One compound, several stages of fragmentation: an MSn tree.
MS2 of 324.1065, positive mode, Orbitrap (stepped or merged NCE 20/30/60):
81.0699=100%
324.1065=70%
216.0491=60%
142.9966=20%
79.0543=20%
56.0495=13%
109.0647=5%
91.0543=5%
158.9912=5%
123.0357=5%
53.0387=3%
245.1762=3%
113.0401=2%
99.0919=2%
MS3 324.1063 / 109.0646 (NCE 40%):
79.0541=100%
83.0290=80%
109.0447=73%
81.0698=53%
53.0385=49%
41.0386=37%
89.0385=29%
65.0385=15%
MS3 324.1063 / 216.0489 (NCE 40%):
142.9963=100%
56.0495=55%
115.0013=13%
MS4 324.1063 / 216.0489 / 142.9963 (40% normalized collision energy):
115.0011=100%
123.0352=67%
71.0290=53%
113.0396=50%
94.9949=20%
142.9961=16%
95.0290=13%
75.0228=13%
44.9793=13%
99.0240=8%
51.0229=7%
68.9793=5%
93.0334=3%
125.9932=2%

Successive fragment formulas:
C16H19FNO3S+, minus C9H10FNO2S gives C7H9O+
C16H19FNO3S+, minus C7H8O gives C9H11FNO2S+, minus C3H7NO gives C6H4FOS+
What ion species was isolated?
[M+H]+
Which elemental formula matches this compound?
C16H18FNO3S
Assigned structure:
O=C(C1CC=CCC1)N1CC(S(=O)(=O)c2ccc(F)cc2)C1
